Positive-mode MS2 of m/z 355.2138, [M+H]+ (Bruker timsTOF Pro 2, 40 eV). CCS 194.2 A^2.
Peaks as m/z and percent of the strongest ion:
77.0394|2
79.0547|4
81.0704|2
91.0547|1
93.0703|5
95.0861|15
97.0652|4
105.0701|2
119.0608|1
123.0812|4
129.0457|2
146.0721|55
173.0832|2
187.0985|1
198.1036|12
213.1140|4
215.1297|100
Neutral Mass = 354.2056
Precursor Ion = C20H27N4O2+
Fragments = 215.1297 C12H15N4+; 146.0721 C8H8N3+; 95.0861 C7H11+
Diagnostic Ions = 77.0394 = phenyl
Formula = C20H26N4O2
Rdbe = 10
Groups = amide; benzene ring; pyrrolidine
Name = 3-(oxan-4-yl)-N-[3-(pyrrolidin-1-yl)quinoxalin-2-yl]propanamide
Smiles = O=C(CCC1CCOCC1)Nc1nc2ccccc2nc1N1CCCC1
